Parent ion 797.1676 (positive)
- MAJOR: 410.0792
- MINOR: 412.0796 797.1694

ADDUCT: [2M+Na]+
FORMULA: C18H17N3O5S
INSTRUMENT: Bruker timsTOF Pro 2
COLLISION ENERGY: 20 eV
CCS: 281.2
